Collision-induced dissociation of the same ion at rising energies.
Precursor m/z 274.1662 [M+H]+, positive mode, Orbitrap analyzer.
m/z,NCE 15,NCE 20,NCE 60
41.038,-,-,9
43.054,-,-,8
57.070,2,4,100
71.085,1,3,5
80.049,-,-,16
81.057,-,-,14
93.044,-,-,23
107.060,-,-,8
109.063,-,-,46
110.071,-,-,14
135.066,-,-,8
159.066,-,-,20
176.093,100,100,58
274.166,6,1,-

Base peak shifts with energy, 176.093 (C8H10N5+) first, then 57.070 (C4H9+) at the top of the ramp.
fragments: 176.093 C8H10N5+; 159.066 C8H7N4+; 93.044 C5H5N2+; 81.057 C5H7N+; 80.049 C5H6N+; 57.070 C4H9+
formula: C14H19N5O
smiles: Cc1ccc(-n2nccc2NC(=O)CC(C)(C)C)nn1
